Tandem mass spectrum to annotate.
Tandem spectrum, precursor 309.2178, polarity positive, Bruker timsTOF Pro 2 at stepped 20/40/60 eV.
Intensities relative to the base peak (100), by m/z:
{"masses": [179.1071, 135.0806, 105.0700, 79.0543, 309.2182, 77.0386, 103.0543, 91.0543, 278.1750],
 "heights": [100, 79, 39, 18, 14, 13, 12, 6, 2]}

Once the [M+H]+ adduct is accounted for, M = 309.2178 - 1.0073 = 308.2105 Da.
Formula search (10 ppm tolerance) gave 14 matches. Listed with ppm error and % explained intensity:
C10H28N8OS -0.5 ppm, 38%
C17H28N2O3 +1.7 ppm, 100%
C12H29ClN6O +4.5 ppm, 38%
C15H25FN6 -6.3 ppm, 32%
C10H25FN8O2 +6.7 ppm, 38%
Result: C17H28N2O3 explains the most MS/MS signal at +1.7 ppm, RDBE 5.
Product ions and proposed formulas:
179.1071 C11H15O2+, loss of C6H14N2O
135.0806 C9H11O+, loss of C8H18N2O2
105.0700 C8H9+, loss of C9H20N2O3
103.0543 C8H7+, loss of C9H22N2O3
91.0543 C7H7+, loss of C10H22N2O3; benzyl/tropylium
79.0543 C6H7+, loss of C11H22N2O3
77.0386 C6H5+, loss of C11H24N2O3; phenyl
The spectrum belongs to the C17H28N2O3 compound CCOCc1cc(CN(C)CC2CC(O)CN2)ccc1OC.
The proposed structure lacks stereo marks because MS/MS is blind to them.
